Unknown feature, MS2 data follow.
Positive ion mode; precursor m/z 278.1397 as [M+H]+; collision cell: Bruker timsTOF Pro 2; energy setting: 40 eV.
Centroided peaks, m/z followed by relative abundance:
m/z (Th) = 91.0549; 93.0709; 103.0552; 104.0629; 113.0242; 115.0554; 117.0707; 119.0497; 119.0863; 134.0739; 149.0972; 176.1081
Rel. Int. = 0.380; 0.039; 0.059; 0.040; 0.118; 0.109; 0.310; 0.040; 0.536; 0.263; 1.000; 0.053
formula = C15H19NO4
smiles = COc1cc(CCNC(=O)C2CC2C(=O)O)ccc1C
